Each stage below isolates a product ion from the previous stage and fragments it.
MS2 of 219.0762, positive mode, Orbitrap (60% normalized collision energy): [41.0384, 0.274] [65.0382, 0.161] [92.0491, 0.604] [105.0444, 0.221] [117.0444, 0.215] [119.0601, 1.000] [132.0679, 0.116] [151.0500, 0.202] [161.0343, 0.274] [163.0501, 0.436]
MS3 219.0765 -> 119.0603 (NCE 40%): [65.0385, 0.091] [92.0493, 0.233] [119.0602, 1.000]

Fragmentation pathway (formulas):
C11H11N2O3+ -(C4H4O3)-> C7H7N2+
{"adduct": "[M+H]+", "formula": "C11H10N2O3", "smiles": "O=C(O)c1ccc2[nH]c(=O)n(C3CC3)c2c1"}
